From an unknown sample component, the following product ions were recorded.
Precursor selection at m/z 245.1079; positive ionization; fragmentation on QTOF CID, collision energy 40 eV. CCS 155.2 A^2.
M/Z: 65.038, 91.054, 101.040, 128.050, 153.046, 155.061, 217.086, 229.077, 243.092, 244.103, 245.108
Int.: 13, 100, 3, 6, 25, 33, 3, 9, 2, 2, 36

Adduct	[M+H-H2O]+
Neutral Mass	262.1106
Precursor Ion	C17H13N2+
Fragments	229.077 C16H9N2+; 155.061 C10H7N2+; 153.046 C10H5N2+; 128.050 C9H6N+; 91.054 C7H7+
Formula	C17H14N2O
Rdbe	12
Groups	amide, benzene ring, pyridine
Smiles	Cc1ccc(NC(=O)c2cccc3cccnc23)cc1
